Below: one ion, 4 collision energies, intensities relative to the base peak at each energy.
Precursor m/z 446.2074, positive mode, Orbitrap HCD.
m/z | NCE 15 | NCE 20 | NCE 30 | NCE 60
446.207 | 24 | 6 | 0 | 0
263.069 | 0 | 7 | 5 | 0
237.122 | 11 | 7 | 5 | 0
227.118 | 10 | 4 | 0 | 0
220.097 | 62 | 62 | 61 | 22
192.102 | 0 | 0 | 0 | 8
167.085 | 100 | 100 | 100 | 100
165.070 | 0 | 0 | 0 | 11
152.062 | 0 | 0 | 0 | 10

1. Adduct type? [M+H]+
2. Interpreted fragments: 237.122 C12H17N2O3+, 220.097 C12H14NO3+, 167.085 C13H11+, 165.070 C13H9+
3. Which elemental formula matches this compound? C26H27N3O4
4. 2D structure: COc1ccc(N2CC(NC(=O)NC(c3ccccc3)c3ccccc3)CC2=O)cc1OC
